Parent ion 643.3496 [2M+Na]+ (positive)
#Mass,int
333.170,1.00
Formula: C18H22N4O
Instrument: Bruker timsTOF Pro 2
Collision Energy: 20 eV
Ccs: 254.2
